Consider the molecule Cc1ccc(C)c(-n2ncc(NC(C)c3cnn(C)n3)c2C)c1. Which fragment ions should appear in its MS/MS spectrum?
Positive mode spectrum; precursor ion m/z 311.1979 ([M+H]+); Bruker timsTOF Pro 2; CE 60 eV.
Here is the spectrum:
105.070	100	C8H9+
143.073	64
158.097	62
110.072	59	C5H8N3+
146.097	37
83.060	37	C4H7N2+
131.074	34
169.076	34	C11H9N2+
79.054	29
170.085	28	C11H10N2+
103.055	28	C8H7+
82.052	28	C4H6N2+
77.039	26	C6H5+
160.100	21
157.089	21
144.082	20
145.078	20
130.066	18
132.081	18
Collision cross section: 173.0
